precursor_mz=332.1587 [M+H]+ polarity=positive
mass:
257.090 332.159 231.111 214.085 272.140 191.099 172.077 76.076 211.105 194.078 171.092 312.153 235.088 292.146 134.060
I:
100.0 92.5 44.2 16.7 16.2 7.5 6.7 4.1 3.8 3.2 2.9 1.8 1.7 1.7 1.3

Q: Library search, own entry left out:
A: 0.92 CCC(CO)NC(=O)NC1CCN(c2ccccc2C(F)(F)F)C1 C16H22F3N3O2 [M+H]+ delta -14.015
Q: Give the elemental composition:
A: C15H20F3N3O2
Q: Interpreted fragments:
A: 257.090 C12H12F3N2O+; 231.111 C11H14F3N2+; 214.085 C11H11F3N+
Q: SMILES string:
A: c1(C(F)(F)F)ccccc1N1CCC(NC(=O)NCC(C)O)C1
Q: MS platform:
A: Bruker timsTOF Pro 2
Q: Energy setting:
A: 20 eV
Q: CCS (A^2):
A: 170.2
